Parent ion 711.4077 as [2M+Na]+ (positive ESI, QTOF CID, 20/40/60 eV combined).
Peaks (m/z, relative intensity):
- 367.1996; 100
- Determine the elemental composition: C20H28N2O3
- Proposed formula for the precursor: C40H56N4NaO6+
